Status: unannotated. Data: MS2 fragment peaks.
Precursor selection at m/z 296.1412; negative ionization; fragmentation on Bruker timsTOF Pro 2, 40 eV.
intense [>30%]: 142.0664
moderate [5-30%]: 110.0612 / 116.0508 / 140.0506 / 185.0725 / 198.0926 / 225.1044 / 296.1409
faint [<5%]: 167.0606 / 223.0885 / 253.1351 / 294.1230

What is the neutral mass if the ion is [M-H]-? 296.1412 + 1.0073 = 297.1485 Da.
Accurate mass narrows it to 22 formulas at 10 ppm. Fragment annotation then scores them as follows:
C17H19N3O2 +2.5 ppm, 97%
C12H20ClN7 +5.4 ppm, 89%
C10H16FN9O +7.7 ppm, 96%
On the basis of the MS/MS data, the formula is C17H19N3O2 (+2.5 ppm; 10 rings and double bonds).
Working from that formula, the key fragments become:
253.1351 C16H17N2O-, loss of isocyanic acid (CHNO)
225.1044 C14H13N2O-, loss of C3H5NO
198.0926 C13H12NO-, loss of C4H6N2O
185.0725 C11H9N2O-, loss of C6H9NO
142.0664 C10H8N-, loss of C7H10N2O2
140.0506 C10H6N-, loss of C7H12N2O2
116.0508 C8H6N-, loss of C9H12N2O2
110.0612 C6H8NO-, loss of C11H10N2O
The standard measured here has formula C17H19N3O2 and structure CC1NC(=O)CCC1NC(=O)c1ccc(C2(C#N)CC2)cc1.
